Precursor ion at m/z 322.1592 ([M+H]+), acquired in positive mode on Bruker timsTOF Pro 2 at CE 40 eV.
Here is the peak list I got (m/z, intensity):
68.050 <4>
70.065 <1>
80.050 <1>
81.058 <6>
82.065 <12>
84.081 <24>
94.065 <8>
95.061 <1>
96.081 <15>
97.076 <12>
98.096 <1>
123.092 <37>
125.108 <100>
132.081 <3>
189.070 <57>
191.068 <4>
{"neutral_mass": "321.1511", "precursor_ion": "C16H24N3O2S+", "fragments": "125.108 C7H13N2+; 123.092 C7H11N2+; 97.076 C5H9N2+; 96.081 C6H10N+; 84.081 C5H10N+", "formula": "C16H23N3O2S", "rdbe": "7", "groups": "tertiary amine, sulfonamide, benzene ring, piperazine, pyrrolidine", "smiles": "O=S(=O)(N1CCc2ccccc2C1)N1CCN2CCCC2C1"}
